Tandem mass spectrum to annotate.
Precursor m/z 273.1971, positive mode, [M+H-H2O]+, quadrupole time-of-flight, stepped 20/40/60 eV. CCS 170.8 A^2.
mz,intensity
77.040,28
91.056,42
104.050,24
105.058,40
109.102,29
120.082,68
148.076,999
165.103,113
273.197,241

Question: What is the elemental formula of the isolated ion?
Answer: C17H25N2O+
Question: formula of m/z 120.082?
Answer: C8H10N+
Question: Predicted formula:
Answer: C17H26N2O2
Question: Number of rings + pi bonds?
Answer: 6
Question: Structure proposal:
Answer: CN(C)c1ccc(C(=O)NCC(C)(O)C2CCCC2)cc1
